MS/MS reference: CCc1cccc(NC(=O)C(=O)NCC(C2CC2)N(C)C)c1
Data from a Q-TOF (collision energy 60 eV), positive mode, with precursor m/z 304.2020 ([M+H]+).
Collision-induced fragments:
**STRONG (above 30% of base peak)** 77.0391	79.0549	103.0551	105.0702	120.0816
**MEDIUM (5-30%)** 84.0813	91.0548	93.0577	93.0699	94.0650	122.0971
**WEAK (below 5%)** 82.0647
